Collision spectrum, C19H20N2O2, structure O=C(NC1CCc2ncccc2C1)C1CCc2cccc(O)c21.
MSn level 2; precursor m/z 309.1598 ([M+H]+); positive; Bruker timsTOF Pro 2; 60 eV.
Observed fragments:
above 30% of base peak: 117.058 [C8H7N+], 130.066 [C9H8N+], 132.082 [C9H10N+]. 5-30%: 105.071 [C8H9+], 115.055 [C9H7+], 133.066 [C9H9O+]. below 5%: 90.047 [C7H6+], 103.055 [C8H7+].
